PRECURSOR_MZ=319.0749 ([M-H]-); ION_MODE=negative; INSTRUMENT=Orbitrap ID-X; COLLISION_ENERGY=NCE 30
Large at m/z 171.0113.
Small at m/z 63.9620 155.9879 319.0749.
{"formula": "C15H16N2O4S", "smiles": "N(NS(=O)(=O)c1ccc(OC)cc1)C(=O)c1ccccc1C"}
